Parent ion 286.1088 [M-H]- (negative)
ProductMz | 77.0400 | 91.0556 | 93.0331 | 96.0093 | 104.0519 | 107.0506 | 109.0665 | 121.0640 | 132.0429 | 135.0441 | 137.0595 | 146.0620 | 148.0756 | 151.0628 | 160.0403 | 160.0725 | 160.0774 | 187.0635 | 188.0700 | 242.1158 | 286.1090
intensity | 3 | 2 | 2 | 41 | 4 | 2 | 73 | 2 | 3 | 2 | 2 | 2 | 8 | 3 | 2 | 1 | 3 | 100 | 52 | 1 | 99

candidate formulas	C16H17NO4 (+1.1 ppm), C14H19F2NOS (+1.9 ppm), C11H23F2NOS2 (-9.9 ppm); 31 CHNOPSFCl formulas within 10 ppm
formula	C16H17NO4
fragments	187.0635 C11H9NO2-, 160.0774 C10H10NO-, 151.0628 C8H9NO2-, 148.0756 C9H10NO-, 109.0665 C7H9O-, 104.0519 C7H6N-, 77.0400 C6H5-
groups	carboxylic acid, amide, benzene ring, furan
smiles	Cc1ccc(CCC(=O)NCc2cccc(C(=O)O)c2)o1
name	3-{[3-(5-methylfuran-2-yl)propanamido]methyl}benzoic acid
instrument	Bruker timsTOF Pro 2
collision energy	20/40/60 eV combined
ccs	168.4
